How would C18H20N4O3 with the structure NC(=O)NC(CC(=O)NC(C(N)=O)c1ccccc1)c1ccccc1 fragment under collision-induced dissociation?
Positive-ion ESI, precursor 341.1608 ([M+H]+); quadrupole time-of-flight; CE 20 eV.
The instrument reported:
106.065 43 C7H8N+
131.050 22 C9H7O+
132.046 5 C8H6NO+
134.060 61 C8H8NO+
149.072 79 C8H9N2O+
151.086 5 C8H11N2O+
177.066 100 C9H9N2O2+
191.082 99 C10H11N2O2+
192.091 4 C10H12N2O2+
236.106 51 C16H14NO+
239.118 44
264.102 38 C17H14NO2+
279.113 57 C17H15N2O2+
281.130 13 C17H17N2O2+
307.109 10 C18H15N2O3+
324.133 6 C18H18N3O3+
